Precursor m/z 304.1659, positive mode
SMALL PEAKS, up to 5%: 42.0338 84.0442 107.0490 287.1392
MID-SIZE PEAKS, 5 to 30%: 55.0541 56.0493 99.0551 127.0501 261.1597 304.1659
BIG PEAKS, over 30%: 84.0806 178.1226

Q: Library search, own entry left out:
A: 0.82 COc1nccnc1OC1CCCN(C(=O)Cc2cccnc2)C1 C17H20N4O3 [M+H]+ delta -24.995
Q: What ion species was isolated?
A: [M+H]+
Q: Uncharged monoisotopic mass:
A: 303.1583
Q: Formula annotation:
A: C16H21N3O3
Q: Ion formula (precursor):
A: C16H22N3O3+
Q: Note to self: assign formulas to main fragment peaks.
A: 261.1597 C15H21N2O2+; 178.1226 C11H16NO+; 127.0501 C5H7N2O2+; 99.0551 C4H7N2O+; 84.0806 C5H10N+; 56.0493 C3H6N+; 55.0541 C4H7+; 42.0338 C2H4N+
Q: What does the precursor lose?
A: CHNO (isocyanic acid) to 261.1597
Q: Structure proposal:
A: C1CN(C(=O)C2(NC(N)=O)CC2)CCC1c1ccc(O)cc1
Q: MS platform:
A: Orbitrap ID-X, MSn scans merged into one pseudo-MS2
Q: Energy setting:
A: NCE 15/20/40/60 merged
